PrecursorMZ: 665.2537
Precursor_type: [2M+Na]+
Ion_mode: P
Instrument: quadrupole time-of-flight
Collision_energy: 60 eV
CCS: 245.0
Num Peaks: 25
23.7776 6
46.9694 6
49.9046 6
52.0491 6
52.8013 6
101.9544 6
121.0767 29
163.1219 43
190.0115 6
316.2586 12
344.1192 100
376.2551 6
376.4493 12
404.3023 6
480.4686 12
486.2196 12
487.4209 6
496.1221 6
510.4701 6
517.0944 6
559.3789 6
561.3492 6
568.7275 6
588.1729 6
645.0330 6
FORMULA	C15H19N3O5
PRECURSOR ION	C30H38N6NaO10+
FRAGMENTS	121.0767 C7H9N2+
SMILES	Cc1oc(C(=O)NC2COCC2Oc2cnn(C)c2)cc1CO
